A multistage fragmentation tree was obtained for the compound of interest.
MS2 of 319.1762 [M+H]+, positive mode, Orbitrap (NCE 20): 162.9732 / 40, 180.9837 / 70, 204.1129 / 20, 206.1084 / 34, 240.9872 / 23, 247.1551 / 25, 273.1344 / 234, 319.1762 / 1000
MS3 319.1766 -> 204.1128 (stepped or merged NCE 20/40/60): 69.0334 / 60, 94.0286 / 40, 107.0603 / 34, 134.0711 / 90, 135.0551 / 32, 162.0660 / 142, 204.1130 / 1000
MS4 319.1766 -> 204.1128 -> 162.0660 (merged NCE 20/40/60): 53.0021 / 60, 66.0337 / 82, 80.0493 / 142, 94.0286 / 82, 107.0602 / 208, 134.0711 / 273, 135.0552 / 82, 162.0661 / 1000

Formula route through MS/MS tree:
C16H23N4O3+ -(C5H9NO2)-> C11H14N3O+ -(C3H6)-> C8H8N3O+
{"formula": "C16H22N4O3", "smiles": "C1c2nc(N3CCN(C(=O)OCC)CC3)ncc2C(=O)CC1C"}
